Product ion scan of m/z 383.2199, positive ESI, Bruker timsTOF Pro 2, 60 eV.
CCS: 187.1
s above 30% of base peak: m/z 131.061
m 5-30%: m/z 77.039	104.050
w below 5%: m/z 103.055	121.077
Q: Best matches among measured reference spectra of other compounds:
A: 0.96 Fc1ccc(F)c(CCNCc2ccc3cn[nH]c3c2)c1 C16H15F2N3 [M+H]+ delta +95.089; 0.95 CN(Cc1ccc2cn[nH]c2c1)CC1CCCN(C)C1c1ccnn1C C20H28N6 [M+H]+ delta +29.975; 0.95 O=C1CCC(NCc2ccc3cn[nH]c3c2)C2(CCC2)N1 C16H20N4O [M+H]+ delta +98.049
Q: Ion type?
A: [M+H]+
Q: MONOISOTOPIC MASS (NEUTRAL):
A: 382.2117
Q: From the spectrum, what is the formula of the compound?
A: C20H26N6O2
Q: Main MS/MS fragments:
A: 131.061 C8H7N2+, 104.050 C7H6N+, 77.039 C6H5+
Q: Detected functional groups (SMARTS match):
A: lactam, methoxy, secondary amine, benzene ring, pyrazole
Q: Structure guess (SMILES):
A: COCCN1C(=O)CC(CNCc2cccc3cn[nH]c23)C1c1cnn(C)c1
